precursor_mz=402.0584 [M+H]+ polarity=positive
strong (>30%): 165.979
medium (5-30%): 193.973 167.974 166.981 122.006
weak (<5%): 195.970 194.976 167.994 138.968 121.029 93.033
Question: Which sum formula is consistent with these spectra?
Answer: C18H15N3O4S2
Question: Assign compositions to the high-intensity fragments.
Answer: 193.973 C8H4NOS2+, 165.979 C7H4NS2+
Question: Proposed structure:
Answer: O=C(O)CCNC(=O)c1ccc(NC(=O)c2cnc(-c3ccsc3)s2)cc1
Question: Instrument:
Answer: Bruker timsTOF Pro 2
Question: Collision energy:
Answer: 60 eV
Question: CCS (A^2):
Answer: 205.6
